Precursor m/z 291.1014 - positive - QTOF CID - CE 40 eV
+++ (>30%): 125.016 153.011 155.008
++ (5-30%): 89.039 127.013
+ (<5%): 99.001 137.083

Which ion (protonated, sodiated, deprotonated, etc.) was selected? [M+H]+. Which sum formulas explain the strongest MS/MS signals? 153.011 C8H6ClO+, 125.016 C7H6Cl+, 89.039 C7H5+. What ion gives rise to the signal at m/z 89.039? C7H5+. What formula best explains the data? C14H15ClN4O. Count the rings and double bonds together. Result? 9. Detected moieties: amide, benzene ring, pyrrolidine, aryl chloride. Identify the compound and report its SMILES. C1(c2nnc[nH]2)CCN(C(=O)c2cc(C)cc(Cl)c2)C1. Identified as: 3-[1-(3-chloro-5-methylbenzoyl)pyrrolidin-3-yl]-4H-1,2,4-triazole.
